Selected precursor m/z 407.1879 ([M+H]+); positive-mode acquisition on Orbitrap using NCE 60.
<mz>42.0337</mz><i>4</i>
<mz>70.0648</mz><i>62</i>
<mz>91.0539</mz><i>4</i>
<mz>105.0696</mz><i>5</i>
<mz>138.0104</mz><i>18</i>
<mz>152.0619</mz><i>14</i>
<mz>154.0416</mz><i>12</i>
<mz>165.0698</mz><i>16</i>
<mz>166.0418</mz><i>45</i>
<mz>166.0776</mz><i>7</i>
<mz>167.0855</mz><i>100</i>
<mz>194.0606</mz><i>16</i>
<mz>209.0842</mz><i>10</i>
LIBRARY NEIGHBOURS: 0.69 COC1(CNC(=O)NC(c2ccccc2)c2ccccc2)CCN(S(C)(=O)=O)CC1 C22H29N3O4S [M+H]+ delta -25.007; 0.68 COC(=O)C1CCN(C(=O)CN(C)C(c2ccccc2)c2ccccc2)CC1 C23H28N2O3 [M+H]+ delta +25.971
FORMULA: C25H27ClN2O
FRAGMENTS: 209.0842 C11H14ClN2+, 167.0855 C13H11+, 166.0776 C13H10+, 166.0418 C9H9ClN+, 165.0698 C13H9+, 154.0416 C8H9ClN+, 138.0104 C7H5ClN+, 70.0648 C4H8N+
DIAGNOSTIC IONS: 91.0539 = benzyl/tropylium
SMILES: C1CN(c2cccc(Cl)c2)CCN1CC(O)C(c1ccccc1)c1ccccc1
